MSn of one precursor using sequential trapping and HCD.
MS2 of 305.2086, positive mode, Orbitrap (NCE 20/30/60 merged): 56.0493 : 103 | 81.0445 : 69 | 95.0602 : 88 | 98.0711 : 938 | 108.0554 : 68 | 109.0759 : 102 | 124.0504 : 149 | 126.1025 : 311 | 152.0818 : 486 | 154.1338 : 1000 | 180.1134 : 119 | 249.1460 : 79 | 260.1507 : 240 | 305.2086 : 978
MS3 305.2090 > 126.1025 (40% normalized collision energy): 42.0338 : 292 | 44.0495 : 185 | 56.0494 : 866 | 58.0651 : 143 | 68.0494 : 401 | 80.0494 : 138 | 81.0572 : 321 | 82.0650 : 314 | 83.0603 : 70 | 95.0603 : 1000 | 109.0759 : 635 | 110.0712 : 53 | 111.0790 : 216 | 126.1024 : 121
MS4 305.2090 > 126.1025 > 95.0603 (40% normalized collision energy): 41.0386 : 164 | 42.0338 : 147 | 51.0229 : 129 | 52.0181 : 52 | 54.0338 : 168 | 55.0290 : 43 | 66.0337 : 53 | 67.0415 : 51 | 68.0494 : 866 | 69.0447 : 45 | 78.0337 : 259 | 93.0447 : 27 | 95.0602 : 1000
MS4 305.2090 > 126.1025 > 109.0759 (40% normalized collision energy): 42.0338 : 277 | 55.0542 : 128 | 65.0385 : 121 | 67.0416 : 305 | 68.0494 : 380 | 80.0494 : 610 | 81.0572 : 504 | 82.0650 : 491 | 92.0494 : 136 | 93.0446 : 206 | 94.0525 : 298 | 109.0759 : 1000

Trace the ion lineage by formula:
C15H25N6O+ -(C9H13N3O)-> C6H12N3+ -(CH5N)-> C5H7N2+
C15H25N6O+ -(C9H13N3O)-> C6H12N3+ -(H3N)-> C6H9N2+
Ion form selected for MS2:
[M+H]+
Predicted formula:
C15H24N6O
Which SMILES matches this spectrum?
CCC(C)n1nc(NC(=O)Nc2c(C)nn(C)c2C)cc1C
